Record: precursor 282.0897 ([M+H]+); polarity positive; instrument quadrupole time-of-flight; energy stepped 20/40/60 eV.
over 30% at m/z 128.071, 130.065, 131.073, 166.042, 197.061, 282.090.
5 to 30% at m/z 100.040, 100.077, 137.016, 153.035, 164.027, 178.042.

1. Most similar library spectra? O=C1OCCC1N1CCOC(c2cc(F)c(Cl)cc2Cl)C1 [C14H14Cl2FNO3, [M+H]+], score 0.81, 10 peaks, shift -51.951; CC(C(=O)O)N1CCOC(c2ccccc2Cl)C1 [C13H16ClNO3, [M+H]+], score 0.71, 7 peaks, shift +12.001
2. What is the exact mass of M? 281.0819
3. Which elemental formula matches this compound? C14H16ClNO3
4. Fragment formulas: 166.042 C9H9ClN+, 130.065 C9H8N+, 128.071 C6H10NO2+
5. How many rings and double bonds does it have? 7
6. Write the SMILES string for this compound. C1(=O)OCCC1N1CCOC(c2ccc(Cl)cc2)C1
